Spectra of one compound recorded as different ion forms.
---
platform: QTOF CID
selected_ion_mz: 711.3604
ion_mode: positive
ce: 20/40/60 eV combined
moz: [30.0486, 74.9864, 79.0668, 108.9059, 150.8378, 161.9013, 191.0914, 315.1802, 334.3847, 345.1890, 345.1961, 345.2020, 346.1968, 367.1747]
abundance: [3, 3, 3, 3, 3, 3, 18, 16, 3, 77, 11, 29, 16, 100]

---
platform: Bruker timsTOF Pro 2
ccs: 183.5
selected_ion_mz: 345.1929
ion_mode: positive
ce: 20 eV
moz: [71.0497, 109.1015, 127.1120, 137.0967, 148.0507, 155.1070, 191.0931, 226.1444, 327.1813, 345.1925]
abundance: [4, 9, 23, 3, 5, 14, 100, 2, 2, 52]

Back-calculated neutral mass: 344.1856 from 711.3604 as [2M+Na]+; 344.1856 from 345.1929 as [M+H]+.
Question: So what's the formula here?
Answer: C18H24N4O3
Question: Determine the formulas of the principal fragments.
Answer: from the [M+H]+ precursor, 191.0931 C9H11N4O+, 155.1070 C9H15O2+, 148.0507 C7H6N3O+, 127.1120 C8H15O+, 109.1015 C8H13+
Question: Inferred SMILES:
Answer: CC(C)C1OCCCC1C(=O)N(C)Cc1nc(-c2cccnc2)no1
